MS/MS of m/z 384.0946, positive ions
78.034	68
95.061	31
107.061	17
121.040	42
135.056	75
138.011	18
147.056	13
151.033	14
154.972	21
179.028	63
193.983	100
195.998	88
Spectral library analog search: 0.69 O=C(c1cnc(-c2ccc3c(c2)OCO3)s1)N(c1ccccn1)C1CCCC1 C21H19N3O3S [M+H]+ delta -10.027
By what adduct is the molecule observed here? [M+H]+
MolecularFormula: C20H18ClN3OS
What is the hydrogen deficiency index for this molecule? 13
Structural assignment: c1cccc(N(C(=O)c2cnc(-c3ccccc3Cl)s2)C2CCCC2)n1
MS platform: Bruker timsTOF Pro 2
Collision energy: 60 eV
